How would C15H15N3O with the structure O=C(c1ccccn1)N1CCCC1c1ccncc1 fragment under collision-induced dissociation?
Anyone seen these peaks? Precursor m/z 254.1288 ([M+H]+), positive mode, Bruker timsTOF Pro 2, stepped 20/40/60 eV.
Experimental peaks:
148.100 999 C9H12N2+
254.130 492 C15H16N3O+
93.057 382 C6H7N+
147.092 189 C9H11N2+
175.087 187 C10H11N2O+
80.049 141 C5H6N+
78.034 111 C5H4N+
79.042 107 C5H5N+
105.045 90 C6H5N2+
147.056 78 C8H7N2O+
106.065 75 C7H8N+
119.061 54 C7H7N2+
132.082 40 C9H10N+
120.068 40 C7H8N2+
106.029 36 C6H4NO+
226.098 23 C13H12N3O+
CCS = 160.0
